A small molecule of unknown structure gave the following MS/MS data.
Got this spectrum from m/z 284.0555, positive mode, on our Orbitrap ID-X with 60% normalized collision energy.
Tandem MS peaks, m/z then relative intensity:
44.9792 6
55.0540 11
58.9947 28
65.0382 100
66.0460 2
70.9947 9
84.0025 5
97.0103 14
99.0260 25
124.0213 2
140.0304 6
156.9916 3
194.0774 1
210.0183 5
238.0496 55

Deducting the [M+H]+ adduct from the precursor gives 284.0555 - 1.0073 = 283.0482 Da.
Within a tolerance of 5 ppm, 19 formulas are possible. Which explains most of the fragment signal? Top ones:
C13H11F2NO2S +1.3 ppm, 100%
C8H9N7O3S -1.9 ppm, 96%
C10H12F3NO3S -2.7 ppm, 98%
C8H12ClF2N5S +4.3 ppm, 78%
No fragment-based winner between C13H11F2NO2S and C10H12F3NO3S; C13H11F2NO2S is assigned (+1.3 ppm, RDBE 8).
Observed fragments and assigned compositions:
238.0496 C12H10F2NS+, loss of formic acid (or H2O + CO) (CH2O2)
210.0183 C10H6F2NS+, loss of C3H6O2 (methyl acetate or propionic acid)
55.0540 C4H7+, loss of C9H5F2NO2S
All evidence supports C13H11F2NO2S with the connectivity C(C)(C)(C(=O)O)c1csc(-c2c(F)cccc2F)n1.
